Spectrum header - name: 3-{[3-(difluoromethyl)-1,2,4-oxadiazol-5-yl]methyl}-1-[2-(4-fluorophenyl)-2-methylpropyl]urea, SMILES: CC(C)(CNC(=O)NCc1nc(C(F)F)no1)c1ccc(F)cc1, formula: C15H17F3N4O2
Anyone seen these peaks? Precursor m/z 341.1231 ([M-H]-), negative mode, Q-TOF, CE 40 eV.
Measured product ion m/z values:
No.;mz;RA;assignment
1;65.016;6;
2;71.025;100;C2H3N2O-
3;71.028;20;
4;93.027;55;C2H3F2N2-
5;128.027;65;C4H3FN3O-
6;128.035;14;
7;148.033;6;C4H4F2N3O-
8;192.085;8;
Ion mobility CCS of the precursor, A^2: 171.5
